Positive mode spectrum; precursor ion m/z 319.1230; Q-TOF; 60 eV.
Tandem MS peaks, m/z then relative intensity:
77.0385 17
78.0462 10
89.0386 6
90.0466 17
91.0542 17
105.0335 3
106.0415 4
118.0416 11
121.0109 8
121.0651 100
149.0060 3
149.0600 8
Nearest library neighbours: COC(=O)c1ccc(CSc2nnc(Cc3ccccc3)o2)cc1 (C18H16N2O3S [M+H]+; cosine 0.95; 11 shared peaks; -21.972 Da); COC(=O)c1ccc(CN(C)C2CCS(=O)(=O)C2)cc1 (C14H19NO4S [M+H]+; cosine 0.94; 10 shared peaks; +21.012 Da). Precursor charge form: [M+H]+. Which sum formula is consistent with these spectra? C15H18N4O2S. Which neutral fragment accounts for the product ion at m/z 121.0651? C7H10N4OS. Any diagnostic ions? 105.0335 = benzoyl, 91.0542 = benzyl/tropylium, 77.0385 = phenyl. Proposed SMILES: COC(=O)c1ccc(CSc2nnnn2C2CCCC2)cc1.
